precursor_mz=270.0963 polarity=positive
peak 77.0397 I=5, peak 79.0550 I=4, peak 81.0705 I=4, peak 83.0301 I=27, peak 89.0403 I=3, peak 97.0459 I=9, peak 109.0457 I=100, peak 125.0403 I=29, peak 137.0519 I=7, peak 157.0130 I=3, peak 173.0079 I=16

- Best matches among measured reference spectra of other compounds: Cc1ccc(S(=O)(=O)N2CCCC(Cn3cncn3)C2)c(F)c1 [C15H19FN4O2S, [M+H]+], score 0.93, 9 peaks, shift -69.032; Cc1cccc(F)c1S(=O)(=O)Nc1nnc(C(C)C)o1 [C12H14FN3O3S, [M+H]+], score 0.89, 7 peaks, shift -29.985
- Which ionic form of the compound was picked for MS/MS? [M+H-H2O]+
- Which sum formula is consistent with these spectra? C13H18FNO3S
- For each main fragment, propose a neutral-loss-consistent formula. 173.0079 C7H6FO2S+, 137.0519 C4H11NO2S+, 109.0457 C7H6F+, 97.0459 C6H6F+, 81.0705 C6H9+
- Which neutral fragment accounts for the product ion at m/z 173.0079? C6H11N
- Which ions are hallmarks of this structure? 109.0457 = fluorobenzyl
- Compound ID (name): 2-fluoro-N-[(2-hydroxycyclopentyl)methyl]-4-methylbenzene-1-sulfonamide
- Putative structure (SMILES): Cc1ccc(S(=O)(=O)NCC2CCCC2O)c(F)c1
- Instrument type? Bruker timsTOF Pro 2
- Which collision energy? 40 eV
- CCS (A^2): 162.1
